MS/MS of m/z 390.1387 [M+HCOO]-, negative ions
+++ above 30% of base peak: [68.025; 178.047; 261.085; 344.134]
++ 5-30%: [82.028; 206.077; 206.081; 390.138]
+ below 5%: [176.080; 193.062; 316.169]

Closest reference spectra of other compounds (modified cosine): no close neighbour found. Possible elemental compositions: C17H17F2N5O (+1.1 ppm), C16H24FNO4S (-1.5 ppm), C11H19N7O6 (+2.4 ppm), C13H24N5O2PS (+4.8 ppm); 59 CHNOPSFCl formulas within 10 ppm. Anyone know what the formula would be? C17H17F2N5O. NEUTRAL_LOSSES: CH2O2 (formic acid from the adduct) to 344.134. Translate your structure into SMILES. Cc1cc(N2CCC(O)(Cn3ccnn3)C2)c2ccc(F)c(F)c2n1. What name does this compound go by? 1-(7,8-difluoro-2-methylquinolin-4-yl)-3-[(1H-1,2,3-triazol-1-yl)methyl]pyrrolidin-3-ol. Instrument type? Bruker timsTOF Pro 2. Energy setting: stepped 20/40/60 eV. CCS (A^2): 189.0.
